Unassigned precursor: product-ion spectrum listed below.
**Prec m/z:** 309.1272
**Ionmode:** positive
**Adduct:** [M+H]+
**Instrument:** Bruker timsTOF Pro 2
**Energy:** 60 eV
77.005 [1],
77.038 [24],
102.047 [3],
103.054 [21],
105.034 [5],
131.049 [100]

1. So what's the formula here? C15H20N2O3S
2. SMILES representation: c1cccc2oc(CN(C)C(=O)NCCCS(C)=O)cc12
